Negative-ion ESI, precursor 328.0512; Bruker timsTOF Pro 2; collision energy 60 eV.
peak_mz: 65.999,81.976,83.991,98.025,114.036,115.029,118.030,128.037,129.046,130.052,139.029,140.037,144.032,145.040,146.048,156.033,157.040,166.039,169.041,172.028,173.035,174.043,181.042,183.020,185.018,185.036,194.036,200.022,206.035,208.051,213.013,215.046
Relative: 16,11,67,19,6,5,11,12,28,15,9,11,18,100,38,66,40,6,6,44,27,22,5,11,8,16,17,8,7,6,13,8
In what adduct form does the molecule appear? [M-H]-
Assigned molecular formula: C14H11N5O3S
Annotate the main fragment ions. 185.036 C10H5N2O2-; 173.035 C9H5N2O2-; 129.046 C8H5N2-; 118.030 C7H4NO-; 83.991 C3H2NS-
Elucidated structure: COC(=O)c1cn(-c2cccc(NC(=O)c3cscn3)c2)nn1
